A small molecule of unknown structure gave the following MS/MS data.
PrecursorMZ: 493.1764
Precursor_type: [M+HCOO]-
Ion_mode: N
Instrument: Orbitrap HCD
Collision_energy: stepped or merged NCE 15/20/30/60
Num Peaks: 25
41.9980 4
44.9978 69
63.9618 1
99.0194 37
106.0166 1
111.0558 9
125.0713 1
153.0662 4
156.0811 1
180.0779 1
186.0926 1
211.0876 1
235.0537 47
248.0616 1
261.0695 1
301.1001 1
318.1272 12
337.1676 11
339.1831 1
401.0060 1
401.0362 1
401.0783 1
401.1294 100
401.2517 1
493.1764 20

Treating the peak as [M+HCOO]- leaves a neutral of 493.1764 - 44.9982 = 448.1782 Da.
103 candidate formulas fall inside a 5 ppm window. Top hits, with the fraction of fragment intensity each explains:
C21H28N4O5S +0.3 ppm, 99%
C27H26F2N2S -0.6 ppm, 99%
C14H28N10O3S2 -1.2 ppm, 99%
Fragment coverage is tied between C21H28N4O5S and C27H26F2N2S; the assignment is C21H28N4O5S (+0.3 ppm, RDBE 10).
Key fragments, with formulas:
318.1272 C16H20N3O2S-, loss of C6H9NO5
235.0537 C11H11N2O2S-, loss of C11H18N2O5
153.0662 C7H9N2O2-, loss of C15H20N2O5S
111.0558 C5H7N2O-, loss of C17H22N2O6S
99.0194 C3H3N2O2-, loss of C19H26N2O5S
44.9978 CHO2-, loss of C21H28N4O5S
41.9980 CNO-, loss of C21H29N3O6S; cyanate
Explained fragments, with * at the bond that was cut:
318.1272 *NC1CCN(C2=NS(=O)(=O)C(c3ccc(C)cc3)=C2C)CC1
235.0537 *N(*)C1=NS(=O)(=O)C(c2ccc(C)cc2)=C1C
99.0194 *NC(=O)NCC(*)=O
Everything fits ETHYL N-({1-[4-METHYL-5-(4-METHYLPHENYL)-1,1-DIOXIDO-3-ISOTHIAZOLYL]-4-PIPERIDINYL}CARBAMOYL)GLYCINATE, C21H28N4O5S, SMILES CCOC(=O)CNC(=O)NC1CCN(C2=NS(=O)(=O)C(c3ccc(C)cc3)=C2C)CC1.
